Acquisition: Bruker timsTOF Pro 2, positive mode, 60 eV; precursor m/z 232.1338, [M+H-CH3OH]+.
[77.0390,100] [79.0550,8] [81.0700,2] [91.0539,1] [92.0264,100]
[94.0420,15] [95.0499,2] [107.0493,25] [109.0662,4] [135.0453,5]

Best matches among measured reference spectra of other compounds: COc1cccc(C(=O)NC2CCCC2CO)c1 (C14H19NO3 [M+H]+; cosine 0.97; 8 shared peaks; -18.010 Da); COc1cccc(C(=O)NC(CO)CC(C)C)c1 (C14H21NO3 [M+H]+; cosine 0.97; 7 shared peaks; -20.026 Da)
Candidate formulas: C8H21N7OS (-0.3 ppm), C15H21NO3 (+2.3 ppm), C13H23F2NS (+3.1 ppm), C9H22N5O2P (+6.2 ppm), C13H18FN5 (-7.2 ppm); 8 CHNOPSFCl formulas within 10 ppm
What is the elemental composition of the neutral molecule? C15H21NO3
Formula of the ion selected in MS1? C14H18NO2+
What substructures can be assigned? amide, methoxy, benzene ring
Annotated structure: COc1cccc(C(=O)NCCC2(OC)CCC2)c1
